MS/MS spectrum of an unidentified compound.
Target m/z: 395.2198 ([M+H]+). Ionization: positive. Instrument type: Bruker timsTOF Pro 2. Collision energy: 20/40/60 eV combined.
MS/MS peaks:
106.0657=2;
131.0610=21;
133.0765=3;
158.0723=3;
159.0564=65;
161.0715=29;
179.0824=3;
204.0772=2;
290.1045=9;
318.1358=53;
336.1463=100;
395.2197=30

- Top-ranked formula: C21H26N6O2
- Write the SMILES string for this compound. C1CC(CNC(=O)c2ccc3c(c2)ncn3C)Cc2c(C(=O)NC(C)C)cnn21
